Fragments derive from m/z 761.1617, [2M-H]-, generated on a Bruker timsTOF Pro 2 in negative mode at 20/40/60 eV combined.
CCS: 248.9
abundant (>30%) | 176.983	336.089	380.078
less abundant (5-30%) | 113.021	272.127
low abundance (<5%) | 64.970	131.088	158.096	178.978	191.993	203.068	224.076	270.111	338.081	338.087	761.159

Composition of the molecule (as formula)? C18H17F2NO4S. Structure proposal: O=C(O)C1(c2ccccc2)CCN(S(=O)(=O)c2ccc(F)c(F)c2)CC1.
